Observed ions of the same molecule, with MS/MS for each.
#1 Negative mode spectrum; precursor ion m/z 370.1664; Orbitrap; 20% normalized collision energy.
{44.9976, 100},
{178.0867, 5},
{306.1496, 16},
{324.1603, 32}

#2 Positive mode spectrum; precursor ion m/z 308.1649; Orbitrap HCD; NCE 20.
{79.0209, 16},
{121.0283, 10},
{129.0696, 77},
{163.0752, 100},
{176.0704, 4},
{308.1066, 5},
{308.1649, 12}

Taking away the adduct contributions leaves 325.1682 from 370.1664 as [M+HCOO]-, 325.1682 from 308.1649 as [M+H-H2O]+.
- Candidate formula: C20H23NO3
- Fragment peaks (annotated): from the [M+H-H2O]+ precursor, 176.0704 C10H10NO2+; 163.0752 C10H11O2+; 129.0696 C10H9+; 121.0283 C7H5O2+
- Structure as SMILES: CC(C)Oc1ccc(C(=O)NCC2(O)Cc3ccccc3C2)cc1
